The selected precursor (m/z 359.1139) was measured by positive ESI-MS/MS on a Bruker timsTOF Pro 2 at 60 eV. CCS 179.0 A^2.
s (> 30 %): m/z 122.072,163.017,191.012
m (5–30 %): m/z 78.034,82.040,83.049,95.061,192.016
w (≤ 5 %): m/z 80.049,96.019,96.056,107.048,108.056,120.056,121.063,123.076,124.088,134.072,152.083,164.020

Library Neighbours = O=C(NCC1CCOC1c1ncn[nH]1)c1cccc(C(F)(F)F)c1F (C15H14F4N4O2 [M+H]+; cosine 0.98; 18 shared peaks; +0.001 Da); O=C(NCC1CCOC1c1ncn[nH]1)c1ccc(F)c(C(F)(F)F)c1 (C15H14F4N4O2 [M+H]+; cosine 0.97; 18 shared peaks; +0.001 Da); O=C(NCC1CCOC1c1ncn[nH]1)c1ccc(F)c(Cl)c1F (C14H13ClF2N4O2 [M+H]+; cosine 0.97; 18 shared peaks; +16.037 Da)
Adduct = [M+H]+
Candidate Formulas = C15H14F4N4O2 (+3.7 ppm), C10H15FN10O2S (-5.0 ppm), C11H19N8O2PS (-6.4 ppm), C12H19ClN8OS (-6.9 ppm); 106 CHNOPSFCl formulas within 10 ppm
Formula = C15H14F4N4O2
Fragments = 191.012 C8H3F4O+; 163.017 C7H3F4+; 83.049 C5H7O+; 82.040 C3H4N3+; 78.034 C5H4N+
Smiles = O=C(NCC1CCOC1c1ncn[nH]1)c1cc(C(F)(F)F)ccc1F
